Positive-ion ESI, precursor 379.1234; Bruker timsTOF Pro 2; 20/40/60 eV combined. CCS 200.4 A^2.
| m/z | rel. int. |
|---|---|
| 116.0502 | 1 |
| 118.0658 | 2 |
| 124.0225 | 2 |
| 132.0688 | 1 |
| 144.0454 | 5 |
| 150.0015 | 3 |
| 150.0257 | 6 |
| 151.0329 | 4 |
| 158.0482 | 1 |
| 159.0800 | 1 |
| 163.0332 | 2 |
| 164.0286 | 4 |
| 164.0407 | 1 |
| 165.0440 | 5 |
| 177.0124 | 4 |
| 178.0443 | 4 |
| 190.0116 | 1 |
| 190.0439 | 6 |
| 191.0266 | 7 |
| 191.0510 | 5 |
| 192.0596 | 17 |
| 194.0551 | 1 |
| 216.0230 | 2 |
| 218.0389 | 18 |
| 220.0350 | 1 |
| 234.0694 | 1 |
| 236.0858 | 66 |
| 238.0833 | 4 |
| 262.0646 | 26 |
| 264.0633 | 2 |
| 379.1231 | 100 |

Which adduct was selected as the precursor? [M+H]+. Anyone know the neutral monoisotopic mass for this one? 378.1150. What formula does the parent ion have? C20H19N4O2S+. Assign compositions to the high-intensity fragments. 262.0646 C12H12N3O2S+; 236.0858 C11H14N3OS+; 218.0389 C10H8N3OS+; 192.0596 C9H10N3S+; 191.0266 C9H7N2OS+; 190.0439 C9H8N3S+; 150.0257 C7H6N2S+; 144.0454 C9H6NO+. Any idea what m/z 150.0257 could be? C7H6N2S+. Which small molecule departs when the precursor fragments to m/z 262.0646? C8H7N. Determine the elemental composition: C20H18N4O2S. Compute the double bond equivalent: 14. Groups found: amide; aniline nitrogen; benzene ring; indole; morpholine; thiazole. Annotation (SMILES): O=C(Nc1ccc2nc(N3CCOCC3)sc2c1)c1cc2ccccc2[nH]1.
